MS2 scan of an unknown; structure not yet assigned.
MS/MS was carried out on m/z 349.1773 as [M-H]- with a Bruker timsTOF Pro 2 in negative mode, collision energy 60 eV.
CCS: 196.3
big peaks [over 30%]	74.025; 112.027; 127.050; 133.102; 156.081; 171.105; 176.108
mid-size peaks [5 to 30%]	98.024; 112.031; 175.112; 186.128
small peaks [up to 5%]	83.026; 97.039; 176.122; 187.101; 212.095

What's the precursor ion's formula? C18H25N2O5-
m/z 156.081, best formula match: C11H10N-
Seeing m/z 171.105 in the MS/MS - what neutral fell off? C6H12NO5
From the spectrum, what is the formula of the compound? C18H26N2O5
Structure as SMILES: CC(NC(=O)c1ccc(C(C)(C)C)cc1)C(=O)NC(C(=O)O)C(C)O
